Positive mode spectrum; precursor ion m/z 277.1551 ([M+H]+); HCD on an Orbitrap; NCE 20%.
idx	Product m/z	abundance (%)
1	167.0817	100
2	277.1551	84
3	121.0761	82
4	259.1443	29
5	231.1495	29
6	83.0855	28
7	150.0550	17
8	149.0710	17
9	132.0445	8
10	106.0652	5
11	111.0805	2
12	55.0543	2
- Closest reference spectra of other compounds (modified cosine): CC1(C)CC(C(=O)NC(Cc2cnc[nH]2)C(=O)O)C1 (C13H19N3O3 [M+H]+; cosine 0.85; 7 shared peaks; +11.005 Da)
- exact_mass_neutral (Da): 276.1474
- Candidate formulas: C8H20N8OS (-0.9 ppm), C15H20N2O3 (+1.6 ppm), C12H21FN2O4 (-2.6 ppm); 6 CHNOPSFCl formulas within 5 ppm
- What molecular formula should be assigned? C15H20N2O3
- Main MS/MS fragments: 259.1443 C15H19N2O2+, 231.1495 C14H19N2O+, 167.0817 C8H11N2O2+, 150.0550 C8H8NO2+, 149.0710 C8H9N2O+, 132.0445 C8H6NO+, 121.0761 C7H9N2+, 83.0855 C6H11+
- Parent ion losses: H2O (water) to 259.1443, CH2O2 (formic acid (or H2O + CO)) to 231.1495
- Calc. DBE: 7
- Predicted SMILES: O=C(NC(Cc1ccccn1)C(=O)O)C1CCCCC1
